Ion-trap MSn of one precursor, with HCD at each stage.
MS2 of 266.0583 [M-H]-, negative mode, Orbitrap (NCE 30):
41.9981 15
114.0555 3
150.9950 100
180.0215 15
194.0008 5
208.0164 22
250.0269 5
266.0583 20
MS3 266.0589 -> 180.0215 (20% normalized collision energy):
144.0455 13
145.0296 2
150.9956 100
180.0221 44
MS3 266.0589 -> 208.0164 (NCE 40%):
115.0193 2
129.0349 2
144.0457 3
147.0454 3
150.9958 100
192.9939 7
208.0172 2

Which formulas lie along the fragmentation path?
C13H13ClNO3- -(C4H6O2)-> C9H7ClNO-
C13H13ClNO3- -(C3H6O)-> C10H7ClNO2-
Question: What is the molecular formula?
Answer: C13H14ClNO3
Question: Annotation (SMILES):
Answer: CC(C)(O)CNC(=O)c1ccc(Cl)c2occc12
Question: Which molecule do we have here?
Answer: 7-chloro-N-(2-hydroxy-2-methylpropyl)-1-benzofuran-4-carboxamide
